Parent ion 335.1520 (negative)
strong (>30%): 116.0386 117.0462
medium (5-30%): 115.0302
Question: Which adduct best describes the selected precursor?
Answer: [M-H]-
Question: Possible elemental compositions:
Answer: C13H25ClF4N2O (+0.4 ppm), C19H20N4O2 (+1.9 ppm), C19H28OS2 (+3.3 ppm), C14H26FN2O4P (-6.4 ppm), C14H18F2N8 (-8.8 ppm); 44 CHNOPSFCl formulas within 10 ppm
Question: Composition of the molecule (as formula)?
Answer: C19H20N4O2
Question: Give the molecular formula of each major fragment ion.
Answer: 117.0462 C7H5N2-, 116.0386 C7H4N2-, 115.0302 C7H3N2-
Question: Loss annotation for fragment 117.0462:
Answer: C12H14N2O2
Question: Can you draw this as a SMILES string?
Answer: CC(C)(C)C(=O)Nc1ccc(NC(=O)c2ccc3[nH]cnc3c2)cc1
Question: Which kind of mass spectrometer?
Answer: Bruker timsTOF Pro 2
Question: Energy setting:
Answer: 60 eV
Question: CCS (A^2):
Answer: 196.9
